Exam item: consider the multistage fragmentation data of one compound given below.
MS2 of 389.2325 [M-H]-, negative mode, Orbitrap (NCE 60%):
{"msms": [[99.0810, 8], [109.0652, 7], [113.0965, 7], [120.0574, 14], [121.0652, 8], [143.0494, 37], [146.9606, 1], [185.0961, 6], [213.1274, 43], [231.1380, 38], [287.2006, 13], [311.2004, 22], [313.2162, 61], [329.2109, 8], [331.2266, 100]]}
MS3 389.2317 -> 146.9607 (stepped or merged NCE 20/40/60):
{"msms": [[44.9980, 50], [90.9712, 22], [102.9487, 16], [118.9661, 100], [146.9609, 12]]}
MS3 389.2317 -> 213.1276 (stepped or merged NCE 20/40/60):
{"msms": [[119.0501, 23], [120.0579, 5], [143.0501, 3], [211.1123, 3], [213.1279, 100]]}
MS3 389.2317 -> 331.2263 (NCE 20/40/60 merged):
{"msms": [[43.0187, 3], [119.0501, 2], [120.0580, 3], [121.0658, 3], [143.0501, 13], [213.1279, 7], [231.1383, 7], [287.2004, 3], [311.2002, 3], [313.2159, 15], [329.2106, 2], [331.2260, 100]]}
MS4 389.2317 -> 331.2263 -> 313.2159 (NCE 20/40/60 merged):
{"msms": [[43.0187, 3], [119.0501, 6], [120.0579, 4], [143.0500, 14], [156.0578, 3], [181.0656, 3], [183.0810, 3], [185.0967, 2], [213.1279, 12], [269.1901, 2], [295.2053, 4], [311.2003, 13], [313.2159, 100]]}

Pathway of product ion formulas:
C23H33O5- -(C8H16O4)-> C15H17O-
C23H33O5- -(C2H2O2)-> C21H31O3- -(H2O)-> C21H29O2-
Empirical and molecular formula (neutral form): C23H34O5
Assign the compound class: Phenoxyacetic acid derivatives
Please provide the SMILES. CCCCCC(O)CCC1C(O)CC2Cc3c(cccc3OCC(=O)O)CC21
Proper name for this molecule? Treprostinil
